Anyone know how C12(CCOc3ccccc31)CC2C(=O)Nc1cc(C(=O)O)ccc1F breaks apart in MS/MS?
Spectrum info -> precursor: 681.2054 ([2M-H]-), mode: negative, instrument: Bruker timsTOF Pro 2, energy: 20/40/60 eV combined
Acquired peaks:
- > 30 %: 340.0987 [C19H15FNO4-]
- 5–30 %: 320.0923 [C19H14NO4-],296.1087 [C18H15FNO2-],276.1031 [C18H14NO2-],110.0406 [C6H5FN-]
- ≤ 5 %: 118.0296 [C7H4NO-]
Ion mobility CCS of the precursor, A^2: 243.2
